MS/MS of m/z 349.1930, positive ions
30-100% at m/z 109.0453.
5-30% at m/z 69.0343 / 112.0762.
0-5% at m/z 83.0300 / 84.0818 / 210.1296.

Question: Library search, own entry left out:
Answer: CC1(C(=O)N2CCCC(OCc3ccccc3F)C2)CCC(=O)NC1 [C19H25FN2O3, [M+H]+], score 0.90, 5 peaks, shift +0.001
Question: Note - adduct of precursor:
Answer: [M+H]+
Question: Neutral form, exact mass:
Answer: 348.1849
Question: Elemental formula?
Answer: C19H25FN2O3
Question: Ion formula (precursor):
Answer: C19H26FN2O3+
Question: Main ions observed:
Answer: 112.0762 C6H10NO+; 109.0453 C7H6F+; 69.0343 C4H5O+
Question: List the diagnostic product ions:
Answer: 109.0453 = fluorobenzyl, 84.0818 = tetrahydropyridinium (piperidine type)
Question: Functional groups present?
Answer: amide, lactam, benzene ring, piperidine, aryl fluoride
Question: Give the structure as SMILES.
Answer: CC1CC(=O)NC(C(=O)N2CCC(OCc3ccc(F)cc3)CC2)C1
Question: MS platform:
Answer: Bruker timsTOF Pro 2
Question: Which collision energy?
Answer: 40 eV
Question: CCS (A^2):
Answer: 175.9
